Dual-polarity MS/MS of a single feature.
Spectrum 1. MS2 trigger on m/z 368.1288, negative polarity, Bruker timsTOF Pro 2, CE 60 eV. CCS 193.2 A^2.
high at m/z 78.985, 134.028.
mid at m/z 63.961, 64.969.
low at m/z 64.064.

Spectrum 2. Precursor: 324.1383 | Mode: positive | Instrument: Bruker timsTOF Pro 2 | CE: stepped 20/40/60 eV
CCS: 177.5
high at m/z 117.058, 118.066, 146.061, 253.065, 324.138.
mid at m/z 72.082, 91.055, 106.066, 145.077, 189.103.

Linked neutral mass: 323.1306 from 368.1288 as [M+HCOO]-, 323.1310 from 324.1383 as [M+H]+
1. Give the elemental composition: C15H21N3O3S
2. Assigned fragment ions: from the [M+H]+ precursor, 253.065 C11H13N2O3S+; 146.061 C9H8NO+; 118.066 C8H8N+; 117.058 C8H7N+; 91.055 C7H7+
3. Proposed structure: O=C(NCCS(=O)(=O)N1CCCC1)C1CC1c1cccnc1
